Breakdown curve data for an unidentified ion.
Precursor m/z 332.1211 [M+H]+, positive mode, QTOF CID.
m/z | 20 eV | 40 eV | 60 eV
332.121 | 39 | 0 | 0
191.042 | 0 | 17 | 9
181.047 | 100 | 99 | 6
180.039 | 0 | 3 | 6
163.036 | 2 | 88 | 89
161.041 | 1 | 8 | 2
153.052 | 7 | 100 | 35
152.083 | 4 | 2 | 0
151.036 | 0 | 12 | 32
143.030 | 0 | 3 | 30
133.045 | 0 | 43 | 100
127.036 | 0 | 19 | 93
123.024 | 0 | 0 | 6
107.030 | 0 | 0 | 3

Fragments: 191.042 C10H5F2N2+, 153.052 C9H7F2+, 151.036 C9H5F2+, 133.045 C9H6F+, 127.036 C7H5F2+
Formula: C17H15F2N3O2
Smiles: CCCc1nc(-c2noc(C3CC3c3ccc(F)cc3F)n2)co1
